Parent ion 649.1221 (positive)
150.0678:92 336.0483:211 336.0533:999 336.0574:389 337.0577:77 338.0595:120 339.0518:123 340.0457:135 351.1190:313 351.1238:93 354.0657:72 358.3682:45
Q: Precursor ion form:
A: [2M+Na]+
Q: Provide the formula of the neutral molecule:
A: C13H16ClN3O2S
Q: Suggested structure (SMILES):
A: O=S(=O)(c1cnn(C)c1)N(C)C(C)c1ccc(Cl)cc1
Q: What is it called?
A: N-[1-(4-chlorophenyl)ethyl]-N,1-dimethyl-1H-pyrazole-4-sulfonamide
Q: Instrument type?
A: Bruker timsTOF Pro 2
Q: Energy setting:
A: stepped 20/40/60 eV
Q: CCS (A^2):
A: 242.8
